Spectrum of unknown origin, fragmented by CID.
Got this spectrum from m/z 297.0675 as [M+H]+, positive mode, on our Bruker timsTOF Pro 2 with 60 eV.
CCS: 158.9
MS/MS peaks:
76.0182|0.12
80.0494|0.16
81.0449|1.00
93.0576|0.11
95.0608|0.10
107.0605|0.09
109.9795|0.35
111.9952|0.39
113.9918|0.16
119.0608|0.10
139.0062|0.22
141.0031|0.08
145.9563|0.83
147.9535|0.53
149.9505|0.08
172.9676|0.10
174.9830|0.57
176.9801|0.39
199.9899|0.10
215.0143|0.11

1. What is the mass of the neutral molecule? 296.0596
2. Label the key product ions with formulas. 174.9830 C6H5Cl2N2+; 145.9563 C5H2Cl2N+; 139.0062 C6H4ClN2+; 111.9952 C5H3ClN+; 109.9795 C5HClN+; 81.0449 C4H5N2+; 80.0494 C5H6N+; 76.0182 C5H2N+
3. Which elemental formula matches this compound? C13H14Cl2N4
4. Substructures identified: aniline nitrogen; pyridine; piperidine; pyrazole; aryl chloride
5. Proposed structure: Clc1cnc(N2CCCC(c3ccn[nH]3)C2)c(Cl)c1
6. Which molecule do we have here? 3,5-dichloro-2-[3-(1H-pyrazol-5-yl)piperidin-1-yl]pyridine
